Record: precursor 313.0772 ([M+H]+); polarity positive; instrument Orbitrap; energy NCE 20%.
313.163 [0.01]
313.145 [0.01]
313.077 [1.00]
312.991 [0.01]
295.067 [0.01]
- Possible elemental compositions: C14H17ClN2O2S (0.0 ppm), C11H20O6S2 (-0.7 ppm), C12H19ClFO4P (+1.8 ppm), C10H15F2N2O5P (+4.0 ppm), C7H14ClFN8OS (+4.9 ppm); 37 CHNOPSFCl formulas within 5 ppm
- Formula: C14H17ClN2O2S
